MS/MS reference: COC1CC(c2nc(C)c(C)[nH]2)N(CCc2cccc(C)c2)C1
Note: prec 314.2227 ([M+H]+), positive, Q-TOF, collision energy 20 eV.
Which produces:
mz	RA (%)	annotation
218.155	100	C14H20NO+
314.223	22	C19H28N3O+
97.077	17	C5H9N2+
186.129	9	C13H16N+
119.086	2	C9H11+
282.198	2	C18H24N3+
